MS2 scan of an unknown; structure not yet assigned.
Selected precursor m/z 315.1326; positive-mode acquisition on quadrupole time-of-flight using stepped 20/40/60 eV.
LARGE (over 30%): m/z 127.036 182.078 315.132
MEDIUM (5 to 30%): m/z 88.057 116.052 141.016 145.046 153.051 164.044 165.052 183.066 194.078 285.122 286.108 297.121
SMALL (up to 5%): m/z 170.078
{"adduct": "[M+H]+", "formula": "C15H17F3N2O2", "smiles": "O=C(NC1CCOC1c1ccc(F)c(F)c1)C1(F)CCNC1"}
